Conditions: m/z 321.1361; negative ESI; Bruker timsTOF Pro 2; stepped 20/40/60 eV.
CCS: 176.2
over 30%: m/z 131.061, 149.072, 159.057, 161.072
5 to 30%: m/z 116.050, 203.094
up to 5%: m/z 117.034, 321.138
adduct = [M-H]-
neutral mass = 322.1430
precursor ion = C18H17N4O2-
formula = C18H18N4O2
rdbe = 12
groups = amide; aniline nitrogen; benzene ring
name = 2-{[(5-benzyl-1,3,4-oxadiazol-2-yl)methyl]amino}-6-methylbenzamide
smiles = Cc1cccc(NCc2nnc(Cc3ccccc3)o2)c1C(N)=O
